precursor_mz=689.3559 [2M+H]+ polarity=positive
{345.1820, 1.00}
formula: C19H24N2O4
fragments: 345.1820 C19H25N2O4+
instrument: Bruker timsTOF Pro 2
collision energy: 20 eV
ccs: 259.4
